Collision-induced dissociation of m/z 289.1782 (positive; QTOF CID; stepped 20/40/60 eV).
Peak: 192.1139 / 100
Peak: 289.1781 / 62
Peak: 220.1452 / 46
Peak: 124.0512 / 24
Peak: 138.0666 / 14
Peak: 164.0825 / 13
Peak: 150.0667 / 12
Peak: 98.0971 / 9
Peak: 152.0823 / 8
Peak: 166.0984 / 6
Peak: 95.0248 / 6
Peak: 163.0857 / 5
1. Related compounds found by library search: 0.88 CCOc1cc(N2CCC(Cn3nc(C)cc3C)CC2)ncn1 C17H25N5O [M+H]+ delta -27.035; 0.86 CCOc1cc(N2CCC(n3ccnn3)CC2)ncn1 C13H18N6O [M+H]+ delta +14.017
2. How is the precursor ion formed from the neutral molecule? [M+H]+
3. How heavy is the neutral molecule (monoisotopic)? 288.1699
4. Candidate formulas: C13H24F4O2 (-1.1 ppm), C14H20N6O (+3.7 ppm), C8H22F2N6O3 (-4.2 ppm), C14H28N2S2 (+5.3 ppm), C15H25FO4 (-9.6 ppm); 15 CHNOPSFCl formulas within 10 ppm
5. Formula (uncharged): C14H20N6O
6. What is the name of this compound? 4-ethoxy-6-{4-[(1H-1,2,3-triazol-1-yl)methyl]piperidin-1-yl}pyrimidine
7. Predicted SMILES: C(C1CCN(c2cc(OCC)ncn2)CC1)n1ccnn1
